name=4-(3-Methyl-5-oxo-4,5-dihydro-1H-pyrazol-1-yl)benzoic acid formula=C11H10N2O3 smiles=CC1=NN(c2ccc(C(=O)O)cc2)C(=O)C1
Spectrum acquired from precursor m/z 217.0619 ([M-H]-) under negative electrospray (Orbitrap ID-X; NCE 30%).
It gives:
41.003 2 C2HO-
41.998 5 CNO-
92.050 6 C6H6N-
136.040 4 C7H6NO2-
156.045 3 C10H6NO-
173.072 100 C10H9N2O-
217.062 37 C11H9N2O3-
